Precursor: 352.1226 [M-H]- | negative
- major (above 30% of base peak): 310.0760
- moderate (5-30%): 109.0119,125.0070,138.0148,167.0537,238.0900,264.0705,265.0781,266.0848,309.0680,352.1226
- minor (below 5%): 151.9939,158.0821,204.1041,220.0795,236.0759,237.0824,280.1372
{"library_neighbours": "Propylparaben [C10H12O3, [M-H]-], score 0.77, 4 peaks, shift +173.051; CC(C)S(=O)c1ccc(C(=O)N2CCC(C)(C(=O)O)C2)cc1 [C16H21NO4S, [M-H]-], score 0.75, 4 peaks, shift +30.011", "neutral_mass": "353.1297", "formula": "C17H23NO5S", "precursor_ion": "C17H22NO5S-", "fragments": "310.0760 C14H16NO5S-, 309.0680 C14H15NO5S-, 266.0848 C13H16NO3S-, 265.0781 C13H15NO3S-, 167.0537 C9H11OS-", "neutral_losses": "C3H6 (propene) to 310.0760", "smiles": "C1CC(N(CC(=O)O)C(=O)c2ccc(S(=O)C(C)C)cc2)CCO1", "instrument": "Bruker timsTOF Pro 2", "collision_energy": "20 eV", "ccs": "189.7"}
